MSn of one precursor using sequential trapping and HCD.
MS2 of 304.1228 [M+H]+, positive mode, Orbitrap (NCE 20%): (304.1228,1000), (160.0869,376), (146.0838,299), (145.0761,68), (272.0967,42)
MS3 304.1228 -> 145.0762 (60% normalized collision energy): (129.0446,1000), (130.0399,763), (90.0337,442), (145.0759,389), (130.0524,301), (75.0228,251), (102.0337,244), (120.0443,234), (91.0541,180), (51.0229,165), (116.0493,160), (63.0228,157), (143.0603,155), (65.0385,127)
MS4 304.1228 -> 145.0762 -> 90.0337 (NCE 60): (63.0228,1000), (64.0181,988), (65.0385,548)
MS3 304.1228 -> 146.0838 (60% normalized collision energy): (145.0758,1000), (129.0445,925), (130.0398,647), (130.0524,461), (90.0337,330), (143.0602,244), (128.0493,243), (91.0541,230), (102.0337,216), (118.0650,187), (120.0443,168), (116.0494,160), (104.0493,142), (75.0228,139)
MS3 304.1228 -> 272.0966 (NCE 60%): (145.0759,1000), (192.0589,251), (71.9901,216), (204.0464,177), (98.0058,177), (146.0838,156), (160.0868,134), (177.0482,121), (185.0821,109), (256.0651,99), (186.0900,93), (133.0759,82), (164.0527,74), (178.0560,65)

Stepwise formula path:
C14H18N5OS+ -(CH4O)-> C13H14N5S+
formula: C14H17N5OS
smiles: COCCc1nnc2sc(-c3ccc(N(C)C)cc3)nn12
